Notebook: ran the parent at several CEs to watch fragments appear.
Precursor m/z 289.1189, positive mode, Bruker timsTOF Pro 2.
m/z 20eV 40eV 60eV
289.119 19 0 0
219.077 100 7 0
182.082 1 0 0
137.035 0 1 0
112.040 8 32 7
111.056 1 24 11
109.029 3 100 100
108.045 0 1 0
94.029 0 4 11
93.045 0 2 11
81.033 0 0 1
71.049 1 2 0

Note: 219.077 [C11H11N2O3+] is the top peak at low CE, replaced by 109.029 [C6H5O2+] once the energy is high.
{"adduct": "[M+H]+", "fragments": "219.077 C11H11N2O3+; 112.040 C5H6NO2+; 111.056 C5H7N2O+; 109.029 C6H5O2+; 94.029 C5H4NO+; 93.045 C5H5N2+", "formula": "C15H16N2O4", "smiles": "Cc1occc1C(=O)Nc1ccnc(OC2CCOC2)c1"}
